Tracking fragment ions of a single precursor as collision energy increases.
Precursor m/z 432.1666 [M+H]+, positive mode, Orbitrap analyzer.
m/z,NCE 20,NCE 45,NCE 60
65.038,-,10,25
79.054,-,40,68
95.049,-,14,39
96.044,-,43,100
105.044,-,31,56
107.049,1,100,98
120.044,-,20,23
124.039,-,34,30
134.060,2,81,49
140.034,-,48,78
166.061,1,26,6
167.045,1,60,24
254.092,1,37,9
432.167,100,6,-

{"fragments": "254.092 C14H12N3O2+; 166.061 C7H8N3O2+; 134.060 C8H8NO+; 120.044 C7H6NO+; 107.049 C7H7O+; 105.044 C6H5N2+; 95.049 C6H7O+; 79.054 C6H7+", "formula": "C23H21N5O4", "smiles": "COc1ccccc1C=NNC(=O)c1cccc(C(=O)NN=Cc2ccccc2OC)n1"}
